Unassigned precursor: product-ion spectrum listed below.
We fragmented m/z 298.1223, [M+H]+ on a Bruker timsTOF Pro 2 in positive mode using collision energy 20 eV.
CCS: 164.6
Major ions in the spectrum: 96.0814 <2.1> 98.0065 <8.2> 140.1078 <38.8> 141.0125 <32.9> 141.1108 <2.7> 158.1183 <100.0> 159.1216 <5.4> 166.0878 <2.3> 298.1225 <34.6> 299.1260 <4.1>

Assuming [M+H]+, subtracting the adduct gives 298.1223 - 1.0073 = 297.1150 Da for the neutral.
32 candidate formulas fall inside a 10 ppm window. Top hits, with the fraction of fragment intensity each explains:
C13H19N3O3S +1.0 ppm, 97%
C12H21ClFNO4 +2.4 ppm, 88%
C10H20FN3O4S -2.8 ppm, 79%
Peak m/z 98.0065 is consistent with C4H4NS+, a subformula of C13H19N3O3S but not of C12H21ClFNO4.
Formula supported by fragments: C13H19N3O3S, +1.0 ppm, RDBE 6.
Diagnostic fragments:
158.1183 C8H16NO2+, loss of C5H4N2OS
141.0125 C5H5N2OS+, loss of C8H15NO2
140.1078 C8H14NO+, loss of C5H6N2O2S
98.0065 C4H4NS+, loss of C9H16N2O3
Confirmed: c1nc(CNC(=O)N2CCCC(CCC(=O)O)C2)cs1 (C13H19N3O3S).
